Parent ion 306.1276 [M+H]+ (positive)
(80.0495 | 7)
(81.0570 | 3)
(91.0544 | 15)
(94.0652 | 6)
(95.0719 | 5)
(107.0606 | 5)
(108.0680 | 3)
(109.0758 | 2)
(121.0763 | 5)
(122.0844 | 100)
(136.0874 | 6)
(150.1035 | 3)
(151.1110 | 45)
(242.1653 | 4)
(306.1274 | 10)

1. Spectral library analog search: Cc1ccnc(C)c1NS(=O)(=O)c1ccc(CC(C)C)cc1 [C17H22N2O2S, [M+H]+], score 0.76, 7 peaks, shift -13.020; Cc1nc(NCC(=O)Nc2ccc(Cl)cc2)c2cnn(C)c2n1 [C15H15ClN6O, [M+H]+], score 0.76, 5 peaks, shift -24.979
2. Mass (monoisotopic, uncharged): 305.1198
3. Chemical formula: C15H19N3O2S
4. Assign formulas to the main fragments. 136.0874 C7H10N3+, 122.0844 C7H10N2+, 121.0763 C7H9N2+, 108.0680 C6H8N2+, 107.0606 C6H7N2+, 94.0652 C6H8N+, 91.0544 C7H7+
5. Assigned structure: Cc1ccc(NS(=O)(=O)Cc2ccccc2)c(N(C)C)n1
6. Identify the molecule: N-[2-(dimethylamino)-6-methylpyridin-3-yl]-1-phenylmethanesulfonamide
7. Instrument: Bruker timsTOF Pro 2
8. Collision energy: 20/40/60 eV combined
9. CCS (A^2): 166.7
